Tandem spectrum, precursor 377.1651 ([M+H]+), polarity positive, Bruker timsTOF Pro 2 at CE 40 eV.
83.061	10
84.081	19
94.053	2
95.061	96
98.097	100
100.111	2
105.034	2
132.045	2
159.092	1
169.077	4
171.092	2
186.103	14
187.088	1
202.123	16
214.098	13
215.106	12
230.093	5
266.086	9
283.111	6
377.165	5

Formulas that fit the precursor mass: C18H24N4O3S (+2.4 ppm), C11H24F3N6O3P (-5.7 ppm), C12H29N2O9P (-8.6 ppm); 98 CHNOPSFCl formulas within 10 ppm. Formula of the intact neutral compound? C18H24N4O3S. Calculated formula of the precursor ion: C18H25N4O3S+. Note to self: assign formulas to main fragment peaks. 283.111 C13H19N2O3S+; 266.086 C13H16NO3S+; 214.098 C12H12N3O+; 186.103 C11H12N3+; 98.097 C6H12N+; 95.061 C5H7N2+; 84.081 C5H10N+; 83.061 C4H7N2+. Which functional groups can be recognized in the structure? amide; sulfonamide; benzene ring; piperidine; pyrazole. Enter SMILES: Cc1n[nH]cc1CNC(=O)c1ccc(S(=O)(=O)N2CCC(C)CC2)cc1.
